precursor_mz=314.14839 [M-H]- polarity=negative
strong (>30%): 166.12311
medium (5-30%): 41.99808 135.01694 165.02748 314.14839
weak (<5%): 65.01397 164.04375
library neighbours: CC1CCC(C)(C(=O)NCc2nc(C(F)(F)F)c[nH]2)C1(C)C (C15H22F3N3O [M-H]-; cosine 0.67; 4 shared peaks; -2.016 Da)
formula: C15H20F3N3O
fragments: 166.12311 C10H16NO-; 135.01694 C4H2F3N2-; 41.99808 CNO-
diagnostic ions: 41.99808 = cyanate
groups: amide; imidazole; trifluoromethyl
smiles: O=C(NCc1ncc(C(F)(F)F)[nH]1)C1CC1C1CCCCC1
name: 2-cyclohexyl-N-{[4-(trifluoromethyl)-1H-imidazol-2-yl]methyl}cyclopropane-1-carboxamide
instrument: Orbitrap ID-X
collision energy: NCE 45%
